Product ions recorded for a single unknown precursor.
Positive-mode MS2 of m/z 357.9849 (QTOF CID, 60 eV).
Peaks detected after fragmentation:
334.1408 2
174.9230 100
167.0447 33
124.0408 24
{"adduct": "[M+H]+", "neutral_mass": "356.9783", "formula": "C12H12BrN3O3S", "groups": "imide, urea, pyrrolidine, thiophene, aryl bromide", "smiles": "O=C1NC(=O)C2CN(C(=O)NCc3sccc3Br)CC12"}
